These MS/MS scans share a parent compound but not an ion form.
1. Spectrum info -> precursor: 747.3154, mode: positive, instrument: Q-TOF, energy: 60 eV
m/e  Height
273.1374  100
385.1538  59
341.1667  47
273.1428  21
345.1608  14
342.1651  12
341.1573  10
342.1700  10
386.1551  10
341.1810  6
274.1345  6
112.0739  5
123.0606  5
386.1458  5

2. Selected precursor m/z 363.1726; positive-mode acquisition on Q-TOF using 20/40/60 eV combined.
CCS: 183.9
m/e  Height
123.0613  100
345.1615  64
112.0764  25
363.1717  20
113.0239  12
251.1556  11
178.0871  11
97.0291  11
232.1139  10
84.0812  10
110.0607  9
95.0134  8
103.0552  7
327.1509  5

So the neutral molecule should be 362.1631 from 747.3154 as [2M+Na]+; 362.1653 from 363.1726 as [M+H]+.
formula	C19H23FN2O4
fragments	from the [2M+Na]+ precursor, 385.1538 C19H23FN2NaO4+; 345.1608 C19H22FN2O3+; 273.1374 C14H19FN2NaO+; 123.0606 C8H8F+
smiles	Cc1ccc(CNC(=O)C2CCN(C(=O)C3(C(=O)O)CC3)CC2)cc1F
